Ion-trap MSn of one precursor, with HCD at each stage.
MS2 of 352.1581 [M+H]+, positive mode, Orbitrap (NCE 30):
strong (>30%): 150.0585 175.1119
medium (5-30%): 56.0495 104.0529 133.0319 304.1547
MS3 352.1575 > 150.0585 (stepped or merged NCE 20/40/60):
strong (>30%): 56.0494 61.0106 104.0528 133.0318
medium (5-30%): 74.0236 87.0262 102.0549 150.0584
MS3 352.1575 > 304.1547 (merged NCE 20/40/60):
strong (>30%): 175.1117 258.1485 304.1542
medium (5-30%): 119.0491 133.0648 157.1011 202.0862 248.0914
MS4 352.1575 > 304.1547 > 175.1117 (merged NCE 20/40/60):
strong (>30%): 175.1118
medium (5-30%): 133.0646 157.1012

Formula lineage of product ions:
C18H26NO4S+ -(C13H14O2)-> C5H12NO2S+
C18H26NO4S+ -(CH4S)-> C17H22NO4+ -(C5H7NO3)-> C12H15O+
From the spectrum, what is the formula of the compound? C18H25NO4S
Class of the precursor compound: Organic acids and derivatives > Carboxylic acids and derivatives
Deduced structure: CSCCC(NC(=O)Cc1ccc2c(c1)CCC(C)(C)O2)C(=O)O
